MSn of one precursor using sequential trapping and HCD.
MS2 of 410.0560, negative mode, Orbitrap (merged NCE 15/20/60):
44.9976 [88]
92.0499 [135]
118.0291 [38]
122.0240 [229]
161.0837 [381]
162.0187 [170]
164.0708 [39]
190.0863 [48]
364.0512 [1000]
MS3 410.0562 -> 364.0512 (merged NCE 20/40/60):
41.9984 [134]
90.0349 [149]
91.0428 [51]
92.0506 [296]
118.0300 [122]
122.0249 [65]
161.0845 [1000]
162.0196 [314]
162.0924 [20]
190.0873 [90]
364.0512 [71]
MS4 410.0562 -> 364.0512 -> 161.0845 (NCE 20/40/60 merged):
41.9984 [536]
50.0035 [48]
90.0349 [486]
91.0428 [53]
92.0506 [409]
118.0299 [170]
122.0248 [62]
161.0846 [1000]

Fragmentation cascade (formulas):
C19H18Cl2NO5- -(CH2O2)-> C18H16Cl2NO3- -(C8H5Cl2O2)-> C10H11NO-
Adduct	[M+HCOO]-
Formula	C18H17Cl2NO3
Smiles	c1(C(=O)OCc2ccc(Cl)c(Cl)c2)cccc(NC(=O)C(C)C)c1
